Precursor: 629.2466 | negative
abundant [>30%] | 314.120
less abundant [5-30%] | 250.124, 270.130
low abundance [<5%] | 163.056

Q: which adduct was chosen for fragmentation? [2M-H]-
Uncharged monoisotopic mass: 315.1271
Based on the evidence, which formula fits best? C18H18FNO3
Assigned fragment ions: 314.120 C18H17FNO3-; 270.130 C17H17FNO-; 163.056 C10H8FO-
Candidate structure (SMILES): c1(CC(C)C(=O)NCc2ccc(C(=O)O)cc2)cccc(F)c1
Instrument: Bruker timsTOF Pro 2
CE: 40 eV
CCS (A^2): 249.7
